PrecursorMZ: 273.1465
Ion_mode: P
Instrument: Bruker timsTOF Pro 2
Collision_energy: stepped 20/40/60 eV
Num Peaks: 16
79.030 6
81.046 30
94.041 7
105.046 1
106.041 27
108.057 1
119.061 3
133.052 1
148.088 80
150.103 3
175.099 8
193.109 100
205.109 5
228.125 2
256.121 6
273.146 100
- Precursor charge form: [M+H]+
- Which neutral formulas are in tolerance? C10H17FN6O2 (-1.8 ppm), C13H16N6O (+2.4 ppm), C15H22F2S (-6.6 ppm), C8H16F4N6 (+7.2 ppm), C15H25ClS (+9.8 ppm); 19 CHNOPSFCl formulas within 10 ppm
- Candidate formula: C13H16N6O
- Assign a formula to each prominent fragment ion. 193.109 C9H13N4O+, 175.099 C9H11N4+, 148.088 C8H10N3+, 106.041 C5H4N3+, 81.046 C4H5N2+
- Connectivity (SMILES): O=C(NCc1ncc[nH]1)c1ccnc(N2CCCC2)n1
